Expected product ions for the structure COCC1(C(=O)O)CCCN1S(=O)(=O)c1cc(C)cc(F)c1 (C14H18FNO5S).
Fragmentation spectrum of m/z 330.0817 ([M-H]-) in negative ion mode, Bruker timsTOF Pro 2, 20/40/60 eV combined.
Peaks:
89.040	13	C7H5-
108.038	9	C7H5F-
109.047	52	C7H6F-
172.000	15	C7H5FO2S-
173.008	100	C7H6FO2S-
188.019	3	C7H7FNO2S-
190.104	7
254.067	15	C12H13FNO2S-
330.084	10	C14H17FNO5S-
CCS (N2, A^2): 170.9
